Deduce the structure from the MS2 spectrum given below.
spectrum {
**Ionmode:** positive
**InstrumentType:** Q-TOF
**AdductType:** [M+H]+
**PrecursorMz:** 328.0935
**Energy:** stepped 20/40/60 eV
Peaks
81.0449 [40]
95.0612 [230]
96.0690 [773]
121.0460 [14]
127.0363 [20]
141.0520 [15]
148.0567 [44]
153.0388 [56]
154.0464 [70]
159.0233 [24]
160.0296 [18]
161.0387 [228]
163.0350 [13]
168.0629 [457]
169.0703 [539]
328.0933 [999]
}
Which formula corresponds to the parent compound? C14H15F2N3O2S. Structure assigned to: 1-[(3,5-dimethyl-1H-pyrazol-4-yl)sulfonyl]-6,7-difluoro-1,2,3,4-tetrahydroquinoline. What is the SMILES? Cc1n[nH]c(C)c1S(=O)(=O)N1CCCc2cc(F)c(F)cc21.
